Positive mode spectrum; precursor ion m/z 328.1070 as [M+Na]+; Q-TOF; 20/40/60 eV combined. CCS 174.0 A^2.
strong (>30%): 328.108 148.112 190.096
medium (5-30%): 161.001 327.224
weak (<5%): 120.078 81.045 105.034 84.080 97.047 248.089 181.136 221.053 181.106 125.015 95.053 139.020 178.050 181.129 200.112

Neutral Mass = 305.1176
Fragments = 190.096 C8H13N3NaO+; 161.001 C7H3FNaO2+; 148.112 C10H14N+
Formula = C15H16FN3O3
Groups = amide; phenol; benzene ring; piperidine; aryl fluoride
Smiles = Cc1noc(C2CCCCN2C(=O)c2cc(F)ccc2O)n1
